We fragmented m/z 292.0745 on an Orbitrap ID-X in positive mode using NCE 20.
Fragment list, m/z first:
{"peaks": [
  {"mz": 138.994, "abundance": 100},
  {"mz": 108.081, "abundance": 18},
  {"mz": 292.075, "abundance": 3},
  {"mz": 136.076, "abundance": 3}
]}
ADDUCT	[M+H]+
FORMULA	C15H14ClNO3
FRAGMENTS	138.994 C7H4ClO+; 108.081 C7H10N+
RDBE	9
CLASS	Organic oxygen compounds > Organooxygen compounds > Carbonyl compounds
NAME	zomepirac
SMILES	Cc1cc(CC(=O)O)n(C)c1C(=O)c1ccc(Cl)cc1
